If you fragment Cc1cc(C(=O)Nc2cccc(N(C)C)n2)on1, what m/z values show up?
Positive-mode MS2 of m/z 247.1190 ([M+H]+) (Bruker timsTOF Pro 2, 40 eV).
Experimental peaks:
| ProductMz | Relative intensity | Ion |
| ----- | ----- | ----- |
| 164.082 | 46 | C8H10N3O+ |
| 121.077 | 100 | C7H9N2+ |
| 108.069 | 36 | C6H8N2+ |
| 106.053 | 52 | C6H6N2+ |
| 94.066 | 42 |  |
| 93.058 | 34 |  |
| 92.050 | 26 | C6H6N+ |
| 82.030 | 79 | C4H4NO+ |
